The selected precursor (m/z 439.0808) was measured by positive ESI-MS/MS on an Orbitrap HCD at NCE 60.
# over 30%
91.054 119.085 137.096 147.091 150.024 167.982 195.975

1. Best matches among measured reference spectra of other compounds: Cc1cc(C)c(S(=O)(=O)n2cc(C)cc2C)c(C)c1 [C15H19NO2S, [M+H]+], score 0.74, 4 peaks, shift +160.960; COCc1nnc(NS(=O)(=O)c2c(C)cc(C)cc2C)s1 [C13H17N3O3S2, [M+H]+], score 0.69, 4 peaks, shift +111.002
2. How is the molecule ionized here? [M+H]+
3. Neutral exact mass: 438.0742
4. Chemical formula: C19H22N2O4S3
5. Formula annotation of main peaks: 150.024 C7H6N2S+; 119.085 C9H11+
6. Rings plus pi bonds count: 10
7. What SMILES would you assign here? c1(S(=O)(=O)Nc2ccc3nc(S(=O)(=O)CCC)sc3c2)cc(C)c(C)cc1C
8. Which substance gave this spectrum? 2,4,5-TRIMETHYL-N-[2-(PROPANE-1-SULFONYL)-1,3-BENZOTHIAZOL-6-YL]BENZENE-1-SULFONAMIDE
